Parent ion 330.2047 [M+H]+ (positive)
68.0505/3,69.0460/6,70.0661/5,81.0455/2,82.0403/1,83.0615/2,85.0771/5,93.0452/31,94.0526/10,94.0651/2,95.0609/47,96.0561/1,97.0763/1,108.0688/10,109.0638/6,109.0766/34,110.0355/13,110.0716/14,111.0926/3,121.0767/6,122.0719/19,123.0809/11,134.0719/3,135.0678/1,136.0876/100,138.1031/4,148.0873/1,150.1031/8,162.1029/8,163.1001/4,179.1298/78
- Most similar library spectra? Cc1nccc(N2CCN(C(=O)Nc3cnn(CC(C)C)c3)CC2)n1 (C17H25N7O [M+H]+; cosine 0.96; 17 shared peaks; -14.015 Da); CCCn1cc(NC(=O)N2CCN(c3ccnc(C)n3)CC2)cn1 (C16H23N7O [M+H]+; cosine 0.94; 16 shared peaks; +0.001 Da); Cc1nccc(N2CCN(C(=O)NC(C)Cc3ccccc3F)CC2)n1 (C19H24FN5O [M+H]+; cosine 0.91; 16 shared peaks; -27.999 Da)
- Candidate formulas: C15H27F4NO2 (-1.1 ppm), C18H26F3NO (+2.4 ppm), C16H23N7O (+3.1 ppm), C16H31N3S2 (+4.5 ppm), C13H29F2N3O2S (+7.8 ppm); 22 CHNOPSFCl formulas within 10 ppm
- Which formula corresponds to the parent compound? C16H23N7O
- Main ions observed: 179.1298 C9H15N4+, 136.0876 C7H10N3+, 122.0719 C6H8N3+, 110.0716 C5H8N3+, 110.0355 C4H4N3O+, 109.0766 C6H9N2+, 95.0609 C5H7N2+, 93.0452 C5H5N2+
- Proposed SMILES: Cc1nccc(N2CCN(C(=O)Nc3cnn(C(C)C)c3)CC2)n1
- What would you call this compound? 4-(2-methylpyrimidin-4-yl)-N-[1-(propan-2-yl)-1H-pyrazol-4-yl]piperazine-1-carboxamide
- MS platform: Bruker timsTOF Pro 2
- Energy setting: 60 eV
- Collision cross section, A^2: 178.8
